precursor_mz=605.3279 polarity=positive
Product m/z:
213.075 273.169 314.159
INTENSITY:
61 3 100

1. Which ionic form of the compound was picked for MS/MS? [2M+Na]+
2. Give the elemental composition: C14H21N5O2
3. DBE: 7
4. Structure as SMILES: CCC(O)CN1CC(C)(c2nnc(-c3cn(C)cn3)o2)C1
5. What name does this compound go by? (2R)-1-{3-methyl-3-[5-(1-methyl-1H-imidazol-4-yl)-1,3,4-oxadiazol-2-yl]azetidin-1-yl}butan-2-ol
6. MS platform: Bruker timsTOF Pro 2
7. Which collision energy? 20/40/60 eV combined
8. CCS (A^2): 240.3
